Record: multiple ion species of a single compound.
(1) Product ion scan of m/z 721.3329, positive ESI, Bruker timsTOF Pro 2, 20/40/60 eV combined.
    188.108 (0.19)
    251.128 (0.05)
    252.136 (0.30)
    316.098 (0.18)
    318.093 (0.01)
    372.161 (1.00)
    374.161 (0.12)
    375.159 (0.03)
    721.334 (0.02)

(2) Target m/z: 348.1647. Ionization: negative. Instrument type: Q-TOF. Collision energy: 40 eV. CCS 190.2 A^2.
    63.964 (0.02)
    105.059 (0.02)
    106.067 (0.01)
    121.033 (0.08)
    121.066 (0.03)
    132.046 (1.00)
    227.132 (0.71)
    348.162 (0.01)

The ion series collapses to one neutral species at 349.1718 from 721.3329 as [2M+Na]+, 349.1720 from 348.1647 as [M-H]-.
1. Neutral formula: C19H27NO3S
2. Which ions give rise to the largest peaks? from the [M-H]- precursor, 227.132 C15H17NO-, 132.046 C8H6NO-, 121.033 C4H9O2S-
3. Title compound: 2-(cyclohex-1-en-1-yl)-N-{3-[(2-methylpropane-2-sulfonyl)methyl]phenyl}acetamide
4. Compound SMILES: CC(C)(C)S(=O)(=O)Cc1cccc(NC(=O)CC2=CCCCC2)c1
